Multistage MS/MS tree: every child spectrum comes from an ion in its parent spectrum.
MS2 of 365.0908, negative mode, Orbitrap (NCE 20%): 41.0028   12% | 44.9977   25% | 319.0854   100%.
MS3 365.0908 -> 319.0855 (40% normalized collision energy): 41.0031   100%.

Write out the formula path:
C17H18ClN2O5- -(CH2O2)-> C16H16ClN2O3-
adduct: [M+HCOO]-
formula: C16H17ClN2O3
smiles: c1c(Cl)cccc1-c1cc(C(=O)NC2(C)CCOCC2)on1
